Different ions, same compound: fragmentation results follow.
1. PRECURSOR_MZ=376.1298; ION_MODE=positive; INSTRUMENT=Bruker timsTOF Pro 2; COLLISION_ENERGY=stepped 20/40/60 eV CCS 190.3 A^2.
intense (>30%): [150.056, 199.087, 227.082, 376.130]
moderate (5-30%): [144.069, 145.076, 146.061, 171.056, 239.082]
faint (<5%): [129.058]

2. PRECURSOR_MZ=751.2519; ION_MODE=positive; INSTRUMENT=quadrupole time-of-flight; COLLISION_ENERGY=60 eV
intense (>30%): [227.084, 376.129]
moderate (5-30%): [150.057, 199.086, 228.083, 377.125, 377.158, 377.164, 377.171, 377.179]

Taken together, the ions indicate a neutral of 375.1225 from 376.1298 as [M+H]+; 375.1223 from 751.2519 as [2M+H]+.
Question: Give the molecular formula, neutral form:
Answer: C21H17N3O4
Question: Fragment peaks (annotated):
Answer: from the [2M+H]+ precursor, 376.129 C21H18N3O4+, 199.086 C12H11N2O+, 150.057 C8H8NO2+
Question: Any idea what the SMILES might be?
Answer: c1nccc2c(NC(=O)C3CC(=O)N(c4ccc5c(c4)OCO5)C3)cccc12
